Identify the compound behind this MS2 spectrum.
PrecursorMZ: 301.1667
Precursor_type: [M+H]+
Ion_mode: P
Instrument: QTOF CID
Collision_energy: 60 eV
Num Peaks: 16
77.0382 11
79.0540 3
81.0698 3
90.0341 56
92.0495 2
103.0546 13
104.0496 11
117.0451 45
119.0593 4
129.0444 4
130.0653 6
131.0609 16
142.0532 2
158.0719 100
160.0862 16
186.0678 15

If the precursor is [M+H]+, then M = 301.1667 - 1.0073 = 300.1594 Da.
My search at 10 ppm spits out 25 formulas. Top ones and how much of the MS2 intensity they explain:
C9H20N10S +0.4 ppm, 50%
C13H21FN4O3 -1.2 ppm, 37%
C16H20N4O2 +2.7 ppm, 88%
C9H17FN10O +7.8 ppm, 56%
C11H18F2N8 -9.4 ppm, 56%
C11H18F2N8 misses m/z 186.0678; C16H20N4O2 gets it as C10H8N3O+.
The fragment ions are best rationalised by C16H20N4O2 (delta +2.7 ppm, RDBE 9).
Which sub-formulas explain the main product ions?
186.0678 C10H8N3O+, loss of C6H13NO
160.0862 C9H10N3+, loss of C7H11NO2
158.0719 C9H8N3+, loss of C7H13NO2
104.0496 C7H6N+, loss of C9H15N3O2
90.0341 C6H4N+, loss of C10H17N3O2
Likely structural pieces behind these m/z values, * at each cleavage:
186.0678 *C(=O)c1ccc(-c2nnc(C)[nH]2)cc1
160.0862 *c1ccc(-c2nnc(C)[nH]2)cc1
158.0719 *c1ccc(-c2nnc(C)[nH]2)cc1
All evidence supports C16H20N4O2 with the connectivity Cc1nnc(-c2ccc(C(=O)NC3CCOC3(C)C)cc2)[nH]1.
